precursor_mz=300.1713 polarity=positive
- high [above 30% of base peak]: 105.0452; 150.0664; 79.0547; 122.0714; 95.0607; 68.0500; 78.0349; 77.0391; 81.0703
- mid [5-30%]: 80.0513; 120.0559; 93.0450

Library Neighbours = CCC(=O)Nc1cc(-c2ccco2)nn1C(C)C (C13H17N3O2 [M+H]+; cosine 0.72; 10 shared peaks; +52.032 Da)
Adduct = [M+H]+
Formula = C17H21N3O2
Smiles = CC(C)n1nc(-c2ccco2)cc1NC(=O)C1CC12CCC2
Name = N-[3-(furan-2-yl)-1-(propan-2-yl)-1H-pyrazol-5-yl]spiro[2.3]hexane-1-carboxamide
Instrument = Bruker timsTOF Pro 2
Collision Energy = 60 eV
Ccs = 179.5
